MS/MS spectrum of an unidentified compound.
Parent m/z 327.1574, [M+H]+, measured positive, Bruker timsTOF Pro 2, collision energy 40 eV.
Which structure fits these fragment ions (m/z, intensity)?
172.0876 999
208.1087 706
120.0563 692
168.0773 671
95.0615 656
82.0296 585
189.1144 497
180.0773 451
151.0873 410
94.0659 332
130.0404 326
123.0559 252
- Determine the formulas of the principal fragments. 208.1087 C10H14N3O2+; 172.0876 C10H10N3+; 168.0773 C7H10N3O2+; 120.0563 C6H6N3+; 95.0615 C5H7N2+
- Which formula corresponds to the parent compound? C16H18N6O2
- Hydrogen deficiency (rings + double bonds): 11
- Compound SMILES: Cn1c(N2CCC(Nc3ccnc(C#N)c3)C2)cc(=O)n(C)c1=O
